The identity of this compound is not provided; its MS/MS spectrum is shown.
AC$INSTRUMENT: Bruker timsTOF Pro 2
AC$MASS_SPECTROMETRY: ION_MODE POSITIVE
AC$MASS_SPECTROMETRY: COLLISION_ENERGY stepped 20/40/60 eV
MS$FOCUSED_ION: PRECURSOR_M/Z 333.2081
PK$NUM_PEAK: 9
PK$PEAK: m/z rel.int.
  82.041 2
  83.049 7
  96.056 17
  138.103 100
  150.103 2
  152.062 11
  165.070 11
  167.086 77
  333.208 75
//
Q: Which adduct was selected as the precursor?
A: [M+H]+
Q: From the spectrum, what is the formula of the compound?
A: C21H24N4
Q: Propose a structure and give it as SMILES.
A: c1ccc(-c2ccc(CNCc3nnc4n3CCCCC4)cc2)cc1
Q: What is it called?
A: ({[1,1'-biphenyl]-4-yl}methyl)({5H,6H,7H,8H,9H-[1,2,4]triazolo[4,3-a]azepin-3-yl}methyl)amine
